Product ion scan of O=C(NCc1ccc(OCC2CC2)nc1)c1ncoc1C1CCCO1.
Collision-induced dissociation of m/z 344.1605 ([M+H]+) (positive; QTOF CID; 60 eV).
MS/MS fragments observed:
big peaks (over 30%): 80.050 [C5H6N+],108.045 [C6H6NO+],120.045 [C7H6NO+]
mid-size peaks (5 to 30%): 82.066 [C5H8N+],92.050 [C6H6N+],93.034 [C6H5O+],96.008 [C4H2NO2+],110.061 [C6H8NO+],136.040 [C7H6NO2+],138.055 [C7H8NO2+],148.040 [C8H6NO2+],151.051 [C7H7N2O2+],166.050 [C8H8NO3+]
small peaks (up to 5%): 78.035 [C5H4N+],81.034,122.024 [C6H4NO2+]
